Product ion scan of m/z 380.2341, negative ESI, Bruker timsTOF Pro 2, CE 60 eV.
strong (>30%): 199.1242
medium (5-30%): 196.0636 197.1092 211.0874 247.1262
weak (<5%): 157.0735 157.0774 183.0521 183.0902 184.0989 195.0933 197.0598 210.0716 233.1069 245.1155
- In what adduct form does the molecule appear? [M-H]-
- Empirical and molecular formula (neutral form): C23H31N3O2
- Annotate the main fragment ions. 247.1262 C17H15N2-, 211.0874 C13H11N2O-, 199.1242 C13H15N2-, 197.1092 C13H13N2-, 196.0636 C12H8N2O-, 195.0933 C13H11N2-, 184.0989 C12H12N2-
- What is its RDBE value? 10
- Report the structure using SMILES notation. Cc1nc2ccccc2c(NC(=O)C2CCN(C(=O)C(C)C)CC2)c1C(C)C
